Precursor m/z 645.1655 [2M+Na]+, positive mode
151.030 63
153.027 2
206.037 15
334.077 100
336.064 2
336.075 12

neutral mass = 311.0875
formula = C12H17N5OS2
fragments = 334.077 C12H17N5NaOS2+, 206.037 C7H9N3NaOS+, 151.030 C5H8N2NaS+
groups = urea; thiazole
smiles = CN(Cc1cscn1)C(=O)Nc1nnc(C(C)(C)C)s1
name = 1-(5-tert-butyl-1,3,4-thiadiazol-2-yl)-3-methyl-3-[(1,3-thiazol-4-yl)methyl]urea
instrument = Bruker timsTOF Pro 2
collision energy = stepped 20/40/60 eV
ccs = 248.6
